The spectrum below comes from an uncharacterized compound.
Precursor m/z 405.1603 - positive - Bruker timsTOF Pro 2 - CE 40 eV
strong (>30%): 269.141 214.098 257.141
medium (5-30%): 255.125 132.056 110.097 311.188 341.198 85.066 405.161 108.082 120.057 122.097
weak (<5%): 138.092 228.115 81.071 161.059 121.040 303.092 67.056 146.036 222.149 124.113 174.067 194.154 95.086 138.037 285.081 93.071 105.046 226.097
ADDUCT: [M+H]+
FORMULA: C19H24N4O4S
SMILES: O=S(=O)(C1CCOCC1)N1CC2CCCC2(c2nc(-c3cccnc3)no2)C1
